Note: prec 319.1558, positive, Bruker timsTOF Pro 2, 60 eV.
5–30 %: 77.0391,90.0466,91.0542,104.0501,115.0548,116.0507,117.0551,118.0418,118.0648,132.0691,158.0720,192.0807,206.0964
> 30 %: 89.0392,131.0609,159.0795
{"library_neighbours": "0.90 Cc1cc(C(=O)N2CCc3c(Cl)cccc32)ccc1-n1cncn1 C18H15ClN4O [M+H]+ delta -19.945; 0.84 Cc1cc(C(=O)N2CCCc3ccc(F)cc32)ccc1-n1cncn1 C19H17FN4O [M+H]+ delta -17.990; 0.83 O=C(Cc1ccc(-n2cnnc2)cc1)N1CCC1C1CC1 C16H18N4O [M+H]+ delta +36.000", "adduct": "[M+H]+", "formula": "C19H18N4O", "precursor_ion": "C19H19N4O+", "smiles": "CC1CN(C(=O)c2ccc(-n3cncn3)c(C)c2)c2ccccc21"}
